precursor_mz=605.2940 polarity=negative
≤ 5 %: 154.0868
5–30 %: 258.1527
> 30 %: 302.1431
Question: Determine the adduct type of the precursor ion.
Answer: [2M-H]-
Question: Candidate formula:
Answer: C14H25NO4S
Question: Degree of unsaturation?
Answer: 3
Question: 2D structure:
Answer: CC(C)(C)CCS(=O)(=O)N1CCC2(C(=O)O)CCCC12
Question: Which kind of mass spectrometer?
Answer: Bruker timsTOF Pro 2
Question: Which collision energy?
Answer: 40 eV
Question: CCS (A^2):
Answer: 239.0
